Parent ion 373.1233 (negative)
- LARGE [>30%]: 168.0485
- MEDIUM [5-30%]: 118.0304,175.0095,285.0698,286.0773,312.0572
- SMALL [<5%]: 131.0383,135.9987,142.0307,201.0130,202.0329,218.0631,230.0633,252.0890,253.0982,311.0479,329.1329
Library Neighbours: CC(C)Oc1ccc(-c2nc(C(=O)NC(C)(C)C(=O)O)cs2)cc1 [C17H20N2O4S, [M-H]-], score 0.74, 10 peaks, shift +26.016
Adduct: [M-H]-
Neutral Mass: 374.1300
Candidate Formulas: C14H25F3N2O2S2 (-1.0 ppm), C19H22N2O4S (+1.5 ppm), C11H26N4O6S2 (+3.2 ppm), C14H23ClN6O2S (+3.8 ppm), C16H20F2N2O6 (+4.4 ppm); 115 CHNOPSFCl formulas within 10 ppm
Formula: C19H22N2O4S
Precursor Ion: C19H21N2O4S-
Smiles: CC(C)Oc1ccc(-c2nc(C(=O)N3CCCCC3C(=O)O)cs2)cc1
Instrument: Bruker timsTOF Pro 2
Collision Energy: 40 eV
Ccs: 207.1
